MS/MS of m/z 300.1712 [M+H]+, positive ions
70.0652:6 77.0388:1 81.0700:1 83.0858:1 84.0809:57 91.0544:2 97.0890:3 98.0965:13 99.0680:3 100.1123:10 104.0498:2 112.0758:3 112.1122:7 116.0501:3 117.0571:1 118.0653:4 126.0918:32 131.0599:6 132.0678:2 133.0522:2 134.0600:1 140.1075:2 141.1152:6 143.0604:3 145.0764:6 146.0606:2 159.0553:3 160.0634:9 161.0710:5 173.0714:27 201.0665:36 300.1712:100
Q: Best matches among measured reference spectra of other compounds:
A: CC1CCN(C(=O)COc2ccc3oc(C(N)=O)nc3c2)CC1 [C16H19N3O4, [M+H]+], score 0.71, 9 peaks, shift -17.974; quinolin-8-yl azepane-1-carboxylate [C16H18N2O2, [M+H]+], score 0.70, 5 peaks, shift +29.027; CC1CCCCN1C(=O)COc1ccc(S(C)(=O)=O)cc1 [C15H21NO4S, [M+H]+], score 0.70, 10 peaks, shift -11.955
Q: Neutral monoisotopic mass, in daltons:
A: 299.1634
Q: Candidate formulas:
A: C10H21N9S (-0.5 ppm), C9H23ClFN7O (+0.9 ppm), C17H21N3O2 (+1.8 ppm), C15H26NO3P (-3.7 ppm); 23 CHNOPSFCl formulas within 10 ppm
Q: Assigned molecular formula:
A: C17H21N3O2
Q: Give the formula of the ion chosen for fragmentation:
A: C17H22N3O2+
Q: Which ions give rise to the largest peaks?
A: 201.0665 C11H9N2O2+, 126.0918 C7H12NO+, 84.0809 C5H10N+
Q: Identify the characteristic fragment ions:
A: 84.0809 = tetrahydropyridinium (piperidine type)
Q: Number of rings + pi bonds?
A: 9
Q: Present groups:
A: amide; benzene ring; piperidine; pyrazole
Q: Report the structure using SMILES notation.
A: CC1CCCCN1C(=O)COc1ccc(-n2cccn2)cc1
Q: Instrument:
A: Bruker timsTOF Pro 2
Q: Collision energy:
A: stepped 20/40/60 eV
Q: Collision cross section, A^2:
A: 179.7
